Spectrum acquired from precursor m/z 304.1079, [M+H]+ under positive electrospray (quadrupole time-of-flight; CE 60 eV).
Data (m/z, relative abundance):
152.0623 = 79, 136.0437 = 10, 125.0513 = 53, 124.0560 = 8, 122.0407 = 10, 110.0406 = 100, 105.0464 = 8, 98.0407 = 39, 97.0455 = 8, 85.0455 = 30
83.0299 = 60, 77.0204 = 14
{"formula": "C13H13F4N3O", "smiles": "CC(C)(CC(=O)Nc1n[nH]c2cc(F)ccc12)C(F)(F)F"}
